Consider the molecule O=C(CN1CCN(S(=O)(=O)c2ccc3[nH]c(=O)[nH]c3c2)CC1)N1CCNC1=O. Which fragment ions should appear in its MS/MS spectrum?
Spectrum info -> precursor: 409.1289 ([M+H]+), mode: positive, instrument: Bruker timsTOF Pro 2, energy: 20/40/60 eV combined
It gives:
strong (>30%): 409.130 295.086 99.092
medium (5-30%): 127.051 97.076 133.040 147.056
weak (<5%): 70.065 297.084 99.055 149.035 197.002
Ion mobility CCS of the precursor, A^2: 202.2
